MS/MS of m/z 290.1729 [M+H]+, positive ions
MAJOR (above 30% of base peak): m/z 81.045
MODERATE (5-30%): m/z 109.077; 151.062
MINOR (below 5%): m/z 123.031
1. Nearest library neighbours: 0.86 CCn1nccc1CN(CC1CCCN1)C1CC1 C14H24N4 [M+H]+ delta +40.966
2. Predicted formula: C13H19N7O
3. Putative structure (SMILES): CCn1cc(CN(C)C(=O)c2nc3n(n2)CCCN3)cn1
4. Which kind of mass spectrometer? Bruker timsTOF Pro 2
5. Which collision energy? 60 eV
6. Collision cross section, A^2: 170.5
